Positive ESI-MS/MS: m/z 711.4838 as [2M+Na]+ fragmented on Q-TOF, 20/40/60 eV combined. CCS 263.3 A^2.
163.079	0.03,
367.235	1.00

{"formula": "C21H32N2O2", "fragments": "367.235 C21H32N2NaO2+"}
